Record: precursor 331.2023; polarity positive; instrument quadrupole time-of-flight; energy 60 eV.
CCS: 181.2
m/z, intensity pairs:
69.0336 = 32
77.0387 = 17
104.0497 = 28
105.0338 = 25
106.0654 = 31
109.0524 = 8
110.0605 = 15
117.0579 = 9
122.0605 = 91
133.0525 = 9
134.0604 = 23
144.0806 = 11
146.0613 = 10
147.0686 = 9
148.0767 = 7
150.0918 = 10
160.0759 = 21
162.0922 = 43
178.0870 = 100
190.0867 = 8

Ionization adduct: [M+H]+
Formula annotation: C19H26N2O3
Enter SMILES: O=C(COc1cccc(N2CCCC2=O)c1)NC1CCCCCC1
